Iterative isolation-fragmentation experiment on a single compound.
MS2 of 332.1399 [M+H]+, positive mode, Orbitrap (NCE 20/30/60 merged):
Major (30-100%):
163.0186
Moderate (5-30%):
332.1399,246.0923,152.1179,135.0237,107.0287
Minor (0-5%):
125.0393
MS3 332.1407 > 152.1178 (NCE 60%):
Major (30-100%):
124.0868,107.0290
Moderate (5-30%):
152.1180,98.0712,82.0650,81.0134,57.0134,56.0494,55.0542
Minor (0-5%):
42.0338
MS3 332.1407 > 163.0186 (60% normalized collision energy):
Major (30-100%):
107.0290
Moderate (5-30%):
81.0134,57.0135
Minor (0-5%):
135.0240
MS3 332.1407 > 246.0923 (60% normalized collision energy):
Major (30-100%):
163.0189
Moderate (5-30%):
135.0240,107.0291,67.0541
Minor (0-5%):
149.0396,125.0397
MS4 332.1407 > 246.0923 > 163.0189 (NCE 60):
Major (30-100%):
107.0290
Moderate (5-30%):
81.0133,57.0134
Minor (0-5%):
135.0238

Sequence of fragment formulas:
C17H19FN3O3+ -(C9H5FO3)-> C8H14N3+
C17H19FN3O3+ -(C8H15N3O)-> C9H4FO2+
C17H19FN3O3+ -(C3H6N2O)-> C14H13FNO2+ -(C5H9N)-> C9H4FO2+
Empirical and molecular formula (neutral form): C17H18FN3O3. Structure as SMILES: O=C(c1cc(F)cc2ccoc12)N1CCC(N2CCNC2=O)CC1.
